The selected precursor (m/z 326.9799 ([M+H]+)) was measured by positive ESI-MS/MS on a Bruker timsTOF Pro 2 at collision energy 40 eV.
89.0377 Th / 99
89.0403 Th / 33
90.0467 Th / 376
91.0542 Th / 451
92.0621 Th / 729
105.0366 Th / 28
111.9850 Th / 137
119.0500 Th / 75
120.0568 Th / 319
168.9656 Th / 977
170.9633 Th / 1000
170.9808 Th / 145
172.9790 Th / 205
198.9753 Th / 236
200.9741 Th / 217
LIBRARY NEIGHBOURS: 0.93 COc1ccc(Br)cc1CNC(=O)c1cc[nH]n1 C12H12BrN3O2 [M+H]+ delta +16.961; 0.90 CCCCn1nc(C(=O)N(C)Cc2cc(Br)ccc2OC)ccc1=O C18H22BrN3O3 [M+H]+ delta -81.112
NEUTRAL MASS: 325.9725
FORMULA: C12H11BrN2O2S
SMILES: COc1c(Br)cccc1CNC(=O)c1cscn1
